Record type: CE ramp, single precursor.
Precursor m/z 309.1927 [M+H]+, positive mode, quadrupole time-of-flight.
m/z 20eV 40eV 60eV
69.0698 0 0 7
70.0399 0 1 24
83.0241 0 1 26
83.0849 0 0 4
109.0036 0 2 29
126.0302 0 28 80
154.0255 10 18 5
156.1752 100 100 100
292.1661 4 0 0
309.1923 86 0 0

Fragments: 156.1752 C10H22N+, 154.0255 C5H4N3O3+, 126.0302 C4H4N3O2+, 109.0036 C4HN2O2+, 83.0241 C3H3N2O+
Formula: C15H24N4O3
Smiles: CC(C)CCC1CCN(C(=O)c2[nH]c(=O)[nH]c(=O)c2N)CC1
